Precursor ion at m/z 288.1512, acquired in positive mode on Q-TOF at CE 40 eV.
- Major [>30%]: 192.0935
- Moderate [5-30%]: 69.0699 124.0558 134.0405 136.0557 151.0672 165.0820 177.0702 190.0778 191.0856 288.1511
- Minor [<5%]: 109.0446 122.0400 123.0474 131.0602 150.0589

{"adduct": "[M+H]+", "formula": "C16H18FN3O", "smiles": "Cn1cnc(-c2ccc(F)cc2)c1NC(=O)C1CCCC1", "name": "N-[4-(4-fluorophenyl)-1-methyl-1H-imidazol-5-yl]cyclopentanecarboxamide"}
